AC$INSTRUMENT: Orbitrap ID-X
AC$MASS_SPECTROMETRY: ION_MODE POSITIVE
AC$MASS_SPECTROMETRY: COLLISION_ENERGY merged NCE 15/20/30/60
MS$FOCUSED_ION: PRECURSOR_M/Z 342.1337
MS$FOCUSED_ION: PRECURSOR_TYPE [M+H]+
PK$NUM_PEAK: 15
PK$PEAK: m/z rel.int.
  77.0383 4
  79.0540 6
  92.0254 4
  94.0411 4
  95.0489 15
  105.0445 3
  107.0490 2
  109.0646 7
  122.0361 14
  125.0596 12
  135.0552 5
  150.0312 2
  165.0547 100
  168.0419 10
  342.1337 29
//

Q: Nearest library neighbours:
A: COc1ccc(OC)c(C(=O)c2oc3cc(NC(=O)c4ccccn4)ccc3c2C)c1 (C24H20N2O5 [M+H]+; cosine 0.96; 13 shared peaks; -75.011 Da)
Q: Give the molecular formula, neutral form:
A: C19H19NO5
Q: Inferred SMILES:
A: COc1ccc(OC)c(C(=O)N2CCc3c(cccc3C(=O)O)C2)c1
